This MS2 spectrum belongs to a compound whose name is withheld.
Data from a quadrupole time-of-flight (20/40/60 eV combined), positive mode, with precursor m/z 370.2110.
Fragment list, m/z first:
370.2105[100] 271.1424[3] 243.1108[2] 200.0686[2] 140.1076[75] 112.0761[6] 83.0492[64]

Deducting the [M+H]+ adduct from the precursor gives 370.2110 - 1.0073 = 369.2037 Da.
43 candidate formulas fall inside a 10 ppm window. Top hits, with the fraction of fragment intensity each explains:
C14H32N3O6P +2.3 ppm, 100%
C19H26F3N3O +2.5 ppm, 100%
C17H23N9O +3.2 ppm, 100%
C16H27N5O5 +6.8 ppm, 100%
Fragments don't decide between C19H26F3N3O and C17H23N9O here. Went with C19H26F3N3O (+2.5 ppm, RDBE 7).
Peak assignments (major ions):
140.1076 C8H14NO+, loss of C11H13F3N2
112.0761 C6H10NO+, loss of C13H17F3N2
83.0492 C5H7O+, loss of C14H20F3N3
Candidate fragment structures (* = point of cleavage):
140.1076 *CCCNC(=O)C1CC1C
112.0761 *CNC(=O)C1CC1C
83.0492 *C(=O)C1CC1C
Candidate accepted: CC1CC1C(=O)NCCCN1CCN(c2cccc(C(F)(F)F)c2)CC1, C19H26F3N3O.
